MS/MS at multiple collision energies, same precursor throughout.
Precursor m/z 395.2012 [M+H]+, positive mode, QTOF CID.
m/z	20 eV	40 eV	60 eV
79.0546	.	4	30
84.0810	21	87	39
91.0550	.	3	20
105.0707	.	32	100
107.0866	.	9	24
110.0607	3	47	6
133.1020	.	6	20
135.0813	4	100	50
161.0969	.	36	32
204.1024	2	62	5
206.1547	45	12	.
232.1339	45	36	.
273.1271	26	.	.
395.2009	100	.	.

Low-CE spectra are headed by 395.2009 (C20H31N2O4S+); high-CE spectra are headed by 105.0707 (C8H9+).
1. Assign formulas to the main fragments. 232.1339 C14H18NO2+; 206.1547 C13H20NO+; 204.1024 C12H14NO2+; 161.0969 C11H13O+; 135.0813 C9H11O+; 133.1020 C10H13+; 110.0607 C6H8NO+; 107.0866 C8H11+
2. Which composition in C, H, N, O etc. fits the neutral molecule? C20H30N2O4S
3. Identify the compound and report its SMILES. Cc1ccc(OC2CCN(C(=O)NCC3(CS(C)(=O)=O)CC3)CC2)cc1C
